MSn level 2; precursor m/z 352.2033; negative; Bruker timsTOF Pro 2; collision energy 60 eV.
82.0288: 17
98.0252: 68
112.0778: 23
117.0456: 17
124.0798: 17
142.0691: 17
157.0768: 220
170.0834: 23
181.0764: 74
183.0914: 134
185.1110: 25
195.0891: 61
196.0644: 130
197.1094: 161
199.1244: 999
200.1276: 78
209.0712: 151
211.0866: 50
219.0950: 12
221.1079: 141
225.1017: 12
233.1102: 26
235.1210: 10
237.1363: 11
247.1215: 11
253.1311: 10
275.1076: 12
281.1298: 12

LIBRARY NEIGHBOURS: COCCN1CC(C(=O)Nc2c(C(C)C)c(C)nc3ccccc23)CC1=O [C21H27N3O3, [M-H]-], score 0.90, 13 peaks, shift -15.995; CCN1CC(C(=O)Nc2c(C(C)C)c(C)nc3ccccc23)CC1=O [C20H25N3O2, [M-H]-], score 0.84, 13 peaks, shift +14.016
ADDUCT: [M-H]-
NEUTRAL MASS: 353.2103
FORMULA: C21H27N3O2
FRAGMENTS: 221.1079 C15H13N2-, 209.0712 C13H9N2O-, 199.1244 C13H15N2-, 197.1094 C13H13N2-, 196.0644 C12H8N2O-, 183.0914 C12H11N2-, 181.0764 C12H9N2-, 157.0768 C10H9N2-
RDBE: 10
SMILES: Cc1nc2ccccc2c(NC(=O)C2CC(=O)N(C(C)C)C2)c1C(C)C
